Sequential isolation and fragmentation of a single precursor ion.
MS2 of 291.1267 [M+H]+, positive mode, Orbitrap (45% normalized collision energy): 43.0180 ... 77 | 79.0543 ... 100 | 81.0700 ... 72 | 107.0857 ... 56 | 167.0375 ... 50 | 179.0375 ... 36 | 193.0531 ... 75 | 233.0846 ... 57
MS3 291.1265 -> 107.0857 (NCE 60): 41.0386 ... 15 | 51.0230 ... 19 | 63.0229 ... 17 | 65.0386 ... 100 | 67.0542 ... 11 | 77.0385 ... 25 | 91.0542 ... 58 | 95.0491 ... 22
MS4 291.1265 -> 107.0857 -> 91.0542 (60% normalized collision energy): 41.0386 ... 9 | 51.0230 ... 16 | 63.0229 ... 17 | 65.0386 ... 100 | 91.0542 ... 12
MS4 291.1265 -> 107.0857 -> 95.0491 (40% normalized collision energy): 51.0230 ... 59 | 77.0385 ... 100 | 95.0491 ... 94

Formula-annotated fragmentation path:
C16H20ClN2O+ -(C8H9ClN2O)-> C8H11+ -(CH4)-> C7H7+
Question: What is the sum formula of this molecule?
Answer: C16H19ClN2O
Question: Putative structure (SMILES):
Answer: Cc1c(N2C3CCC2CC(C)(O)C3)ccc(C#N)c1Cl
